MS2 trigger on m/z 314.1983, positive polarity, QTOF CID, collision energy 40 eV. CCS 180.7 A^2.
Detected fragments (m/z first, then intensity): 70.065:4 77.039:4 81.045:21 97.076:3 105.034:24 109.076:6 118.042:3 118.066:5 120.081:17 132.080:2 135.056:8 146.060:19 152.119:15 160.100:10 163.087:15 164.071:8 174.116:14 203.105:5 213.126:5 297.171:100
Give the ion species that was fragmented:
[M+H]+
Neutral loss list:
H3N (ammonia) to 297.171
Assigned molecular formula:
C17H23N5O
Give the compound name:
4-{4-[3-(1H-pyrazol-4-yl)propyl]piperazin-1-yl}benzamide
Top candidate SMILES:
NC(=O)c1ccc(N2CCN(CCCc3cn[nH]c3)CC2)cc1
